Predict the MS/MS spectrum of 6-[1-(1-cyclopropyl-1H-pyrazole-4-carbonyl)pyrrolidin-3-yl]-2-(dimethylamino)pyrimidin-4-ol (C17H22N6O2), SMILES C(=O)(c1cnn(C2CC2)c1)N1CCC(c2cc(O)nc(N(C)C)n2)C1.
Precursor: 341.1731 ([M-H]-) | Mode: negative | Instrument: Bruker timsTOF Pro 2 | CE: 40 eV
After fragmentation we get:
Major, above 30% of base peak | 178.099 [C9H12N3O-] 207.125 [C10H15N4O-] 341.175 [C17H21N6O2-]
Moderate, 5-30% | 133.041 [C7H5N2O-] 164.083 [C8H10N3O-] 190.098 [C10H12N3O-] 205.109 [C10H13N4O-]
Collision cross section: 186.5
